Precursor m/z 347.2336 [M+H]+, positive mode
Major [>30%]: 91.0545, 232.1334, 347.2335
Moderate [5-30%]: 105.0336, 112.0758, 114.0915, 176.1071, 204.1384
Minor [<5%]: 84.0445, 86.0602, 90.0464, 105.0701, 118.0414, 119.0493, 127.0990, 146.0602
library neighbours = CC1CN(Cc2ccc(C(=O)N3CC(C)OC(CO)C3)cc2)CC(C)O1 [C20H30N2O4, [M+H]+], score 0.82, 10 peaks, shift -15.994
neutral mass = 346.2256
candidate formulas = C20H30N2O3 (+2.0 ppm), C18H32F2N2S (+2.6 ppm), C15H30F4N2O2 (+5.7 ppm), C16H26N8O (+9.7 ppm); 20 CHNOPSFCl formulas within 10 ppm
formula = C20H30N2O3
groups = amide; alcohol; tertiary amine; benzene ring; piperidine
smiles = CC1CN(C(=O)c2ccc(CN3CCC(CO)CC3)cc2)CCCO1
instrument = Bruker timsTOF Pro 2
collision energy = stepped 20/40/60 eV
ccs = 195.7
